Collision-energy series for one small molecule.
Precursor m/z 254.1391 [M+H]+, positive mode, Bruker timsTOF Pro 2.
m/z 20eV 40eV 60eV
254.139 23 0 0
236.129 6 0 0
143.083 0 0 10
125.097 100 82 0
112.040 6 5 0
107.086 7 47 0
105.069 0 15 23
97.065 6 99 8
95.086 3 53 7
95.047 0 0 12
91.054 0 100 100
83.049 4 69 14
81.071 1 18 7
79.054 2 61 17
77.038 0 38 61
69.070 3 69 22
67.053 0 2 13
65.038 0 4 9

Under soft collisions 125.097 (C8H13O+) leads; under hard collisions 91.054 (C7H7+) leads.
Question: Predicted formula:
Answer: C13H19NO4
Question: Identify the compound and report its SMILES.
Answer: C(=O)(O)C1CC1C(=O)NC1C2CCOC2C1(C)C
Question: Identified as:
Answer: rac-(1R,2R)-2-({7,7-dimethyl-2-oxabicyclo[3.2.0]heptan-6-yl}carbamoyl)cyclopropane-1-carboxylic acid
